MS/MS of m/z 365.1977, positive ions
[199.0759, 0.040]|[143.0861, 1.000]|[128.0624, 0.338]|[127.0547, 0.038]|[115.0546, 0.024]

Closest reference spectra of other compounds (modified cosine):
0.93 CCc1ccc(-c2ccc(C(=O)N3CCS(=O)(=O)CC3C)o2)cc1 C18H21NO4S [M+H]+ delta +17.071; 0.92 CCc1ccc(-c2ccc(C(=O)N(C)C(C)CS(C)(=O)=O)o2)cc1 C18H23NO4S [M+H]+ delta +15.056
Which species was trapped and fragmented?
[M+H]+
Neutral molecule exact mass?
364.1899
Give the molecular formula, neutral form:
C21H24N4O2
Assign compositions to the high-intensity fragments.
199.0759 C13H11O2+, 143.0861 C11H11+, 128.0624 C10H8+, 127.0547 C10H7+
Any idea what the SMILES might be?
Cn1cc(N2CCN(C(=O)c3ccc(-c4ccc(CC)cc4)o3)CC2)cn1
MS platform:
Bruker timsTOF Pro 2
Collision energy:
60 eV
CCS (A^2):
200.4
